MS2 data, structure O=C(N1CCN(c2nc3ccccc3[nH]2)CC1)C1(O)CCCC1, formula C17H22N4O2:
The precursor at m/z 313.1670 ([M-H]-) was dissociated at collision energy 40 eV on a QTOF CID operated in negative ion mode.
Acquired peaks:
83.0488   3
132.0572   69
144.0556   4
158.0723   54
173.0849   3
183.0101   6
199.0989   4
201.1143   100
CCS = 187.4
